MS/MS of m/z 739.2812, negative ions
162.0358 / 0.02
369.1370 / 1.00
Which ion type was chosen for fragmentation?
[2M-H]-
Monoisotopic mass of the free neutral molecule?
370.1441
What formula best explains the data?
C19H19FN4O3
Best-matching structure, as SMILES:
CC1Cc2c(C(=O)NCc3cc(-c4ccccc4F)on3)n[nH]c2C(C)O1
Instrument:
Bruker timsTOF Pro 2
Energy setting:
20 eV
Collision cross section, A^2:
253.6
